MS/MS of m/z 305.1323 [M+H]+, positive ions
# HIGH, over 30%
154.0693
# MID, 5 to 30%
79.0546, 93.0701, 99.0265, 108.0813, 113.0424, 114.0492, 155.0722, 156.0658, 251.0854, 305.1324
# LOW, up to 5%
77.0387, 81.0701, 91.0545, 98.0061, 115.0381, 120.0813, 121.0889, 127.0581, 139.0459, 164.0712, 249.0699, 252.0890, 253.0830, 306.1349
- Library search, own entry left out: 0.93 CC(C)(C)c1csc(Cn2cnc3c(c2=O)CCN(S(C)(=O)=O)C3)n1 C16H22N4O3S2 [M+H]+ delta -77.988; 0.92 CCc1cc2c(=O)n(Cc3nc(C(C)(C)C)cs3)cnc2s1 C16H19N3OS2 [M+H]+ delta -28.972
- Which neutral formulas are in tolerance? C11H23F2O5P (-0.3 ppm), C16H20N2O2S (+1.6 ppm), C13H18F2N2O4 (+5.1 ppm), C10H23Cl2FN4O (+5.7 ppm), C11H20F4N2OS (+5.8 ppm); 42 CHNOPSFCl formulas within 10 ppm
- Elemental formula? C16H20N2O2S
- Assign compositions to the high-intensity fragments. 251.0854 C12H15N2O2S+; 154.0693 C8H12NS+; 93.0701 C7H9+
- Which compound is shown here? 2-[(4-tert-butyl-1,3-thiazol-2-yl)methyl]-2,3,3a,4,7,7a-hexahydro-1H-isoindole-1,3-dione
- SMILES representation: CC(C)(C)c1csc(CN2C(=O)C3CC=CCC3C2=O)n1
- Which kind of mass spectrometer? Bruker timsTOF Pro 2
- Which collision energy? 40 eV
- Collision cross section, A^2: 168.7
